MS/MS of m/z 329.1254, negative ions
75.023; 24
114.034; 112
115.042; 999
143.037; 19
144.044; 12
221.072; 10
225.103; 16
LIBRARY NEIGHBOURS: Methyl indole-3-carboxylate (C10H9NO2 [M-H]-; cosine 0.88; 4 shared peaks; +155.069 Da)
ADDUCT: [M-H]-
CANDIDATE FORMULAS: C16H18N4O4 (-0.4 ppm), C15H22O8 (+3.7 ppm), C13H25ClF2N2OS (-5.3 ppm), C10H20F2N4O6 (-7.3 ppm), C13H28Cl2N2OS (+8.3 ppm); 56 CHNOPSFCl formulas within 10 ppm
FORMULA: C16H18N4O4
FRAGMENTS: 114.034 C8H4N-
GROUPS: carboxylic acid, amide, methoxy, benzene ring, pyrrolidine
SMILES: COCC1(C(=O)O)CCCN1C(=O)c1ccc(-n2ccnn2)cc1
NAME: 2-(methoxymethyl)-1-[4-(1H-1,2,3-triazol-1-yl)benzoyl]pyrrolidine-2-carboxylic acid
INSTRUMENT: Bruker timsTOF Pro 2
COLLISION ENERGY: 60 eV
CCS: 179.1
